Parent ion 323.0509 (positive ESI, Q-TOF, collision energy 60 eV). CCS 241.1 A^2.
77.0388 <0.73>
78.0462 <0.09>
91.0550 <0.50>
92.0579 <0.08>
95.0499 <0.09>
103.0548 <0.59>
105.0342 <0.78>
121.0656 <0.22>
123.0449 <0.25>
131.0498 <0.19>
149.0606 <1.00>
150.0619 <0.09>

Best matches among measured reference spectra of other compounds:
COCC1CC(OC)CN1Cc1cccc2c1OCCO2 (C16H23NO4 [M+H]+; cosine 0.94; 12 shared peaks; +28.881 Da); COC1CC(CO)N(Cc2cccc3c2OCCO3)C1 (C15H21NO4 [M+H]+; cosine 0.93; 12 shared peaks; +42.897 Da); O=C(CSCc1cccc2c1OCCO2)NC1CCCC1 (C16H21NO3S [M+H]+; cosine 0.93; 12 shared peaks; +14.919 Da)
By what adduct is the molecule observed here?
[M+H]+
Give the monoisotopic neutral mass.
322.0430
Formula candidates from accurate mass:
C16H15ClO3S (+1.8 ppm), C12H5F3N6O2 (+3.2 ppm), C7H11F4N4O4P (-5.5 ppm), C9H20ClO6PS (+9.2 ppm), C17H5F3N4 (-9.3 ppm); 102 CHNOPSFCl formulas within 10 ppm
Composition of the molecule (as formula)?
C16H15ClO3S
Loss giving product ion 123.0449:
C9H9ClOS
Translate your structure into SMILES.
C1COc2cccc(CS(=O)Cc3ccccc3Cl)c2O1
Identified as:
5-{[(2-chlorophenyl)methanesulfinyl]methyl}-2,3-dihydro-1,4-benzodioxine
